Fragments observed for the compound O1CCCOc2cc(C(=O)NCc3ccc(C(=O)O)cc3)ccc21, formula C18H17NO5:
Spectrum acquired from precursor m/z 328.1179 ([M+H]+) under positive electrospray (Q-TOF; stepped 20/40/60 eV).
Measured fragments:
strong (>30%): 107.0499 135.0450 328.1183
medium (5-30%): 77.0396 123.0450 151.0762 177.0558
weak (<5%): 79.0558 95.0496 109.0291 176.0718 178.0528 286.0511 310.1073
CCS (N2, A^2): 184.6
